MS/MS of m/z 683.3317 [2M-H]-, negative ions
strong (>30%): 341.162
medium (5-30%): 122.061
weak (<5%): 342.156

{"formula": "C18H22N4O3", "fragments": "341.162 C18H21N4O3-, 122.061 C7H8NO-", "smiles": "Cc1ccc(O)c(NC(=O)C2CCC(=O)N(C)C2c2cnn(C)c2)c1", "instrument": "Bruker timsTOF Pro 2", "collision_energy": "40 eV", "ccs": "261.1"}
